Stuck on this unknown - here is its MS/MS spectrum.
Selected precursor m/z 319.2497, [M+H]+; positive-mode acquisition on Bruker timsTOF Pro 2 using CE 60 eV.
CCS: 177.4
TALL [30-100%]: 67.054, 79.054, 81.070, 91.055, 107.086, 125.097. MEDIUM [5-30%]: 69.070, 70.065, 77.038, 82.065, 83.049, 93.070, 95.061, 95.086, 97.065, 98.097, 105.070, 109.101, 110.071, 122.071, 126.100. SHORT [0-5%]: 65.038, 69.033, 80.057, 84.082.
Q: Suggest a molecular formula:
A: C18H30N4O
Q: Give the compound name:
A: N-{1-[(2-ethyloxan-4-yl)methyl]piperidin-4-yl}-N-methylpyridazin-3-amine
Q: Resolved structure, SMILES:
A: CCC1CC(CN2CCC(N(C)c3cccnn3)CC2)CCO1
